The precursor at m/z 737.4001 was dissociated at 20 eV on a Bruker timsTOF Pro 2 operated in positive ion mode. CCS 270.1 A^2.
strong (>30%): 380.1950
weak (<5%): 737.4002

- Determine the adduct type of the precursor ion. [2M+Na]+
- What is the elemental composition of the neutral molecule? C20H27N3O3
- Annotated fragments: 380.1950 C20H27N3NaO3+
